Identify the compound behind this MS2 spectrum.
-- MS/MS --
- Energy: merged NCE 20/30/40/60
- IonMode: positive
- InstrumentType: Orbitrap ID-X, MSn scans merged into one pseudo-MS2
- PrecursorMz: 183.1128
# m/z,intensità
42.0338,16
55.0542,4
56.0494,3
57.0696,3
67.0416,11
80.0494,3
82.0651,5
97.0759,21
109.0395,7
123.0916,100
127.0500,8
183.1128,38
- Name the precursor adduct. [M+H]+
- Which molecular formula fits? C9H14N2O2
- Structural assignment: Cc1[nH]nc(C)c1C(C)CC(=O)O
